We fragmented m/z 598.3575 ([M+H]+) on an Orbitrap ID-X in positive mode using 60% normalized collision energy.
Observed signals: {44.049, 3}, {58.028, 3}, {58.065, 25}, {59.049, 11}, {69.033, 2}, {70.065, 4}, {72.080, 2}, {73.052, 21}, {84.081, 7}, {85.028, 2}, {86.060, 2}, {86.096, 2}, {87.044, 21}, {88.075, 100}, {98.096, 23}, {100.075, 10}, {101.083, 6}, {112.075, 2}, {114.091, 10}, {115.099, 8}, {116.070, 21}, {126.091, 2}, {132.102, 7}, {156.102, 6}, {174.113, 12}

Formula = C31H51NO10
Name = Mycaminosyltylonolide
Smiles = CCC1OC(=O)CC(O)C(C)C(OC2OC(C)C(O)C(N(C)C)C2O)C(CC=O)CC(C)C(=O)C=CC(C)=CC1CO
